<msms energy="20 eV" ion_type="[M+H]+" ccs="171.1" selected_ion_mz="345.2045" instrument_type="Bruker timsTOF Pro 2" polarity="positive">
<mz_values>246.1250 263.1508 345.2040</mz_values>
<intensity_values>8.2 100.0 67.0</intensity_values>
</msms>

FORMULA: C17H24N6O2
SMILES: Cc1nccn1CCCC(=O)N1CCCC(c2cc(C(N)=O)[nH]n2)C1
